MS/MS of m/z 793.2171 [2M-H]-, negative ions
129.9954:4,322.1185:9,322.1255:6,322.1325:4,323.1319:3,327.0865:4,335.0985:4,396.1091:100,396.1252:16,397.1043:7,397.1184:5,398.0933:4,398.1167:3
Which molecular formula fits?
C17H23N3O4S2
Label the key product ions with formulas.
129.9954 C4H4NO2S-
Present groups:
amide; lactam; sulfonamide; thioether; benzene ring
Structure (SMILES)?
O=C(CN1CSCC1=O)Nc1ccc(S(=O)(=O)N2CCCCCC2)cc1
Instrument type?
Bruker timsTOF Pro 2
Energy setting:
stepped 20/40/60 eV
CCS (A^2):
275.8
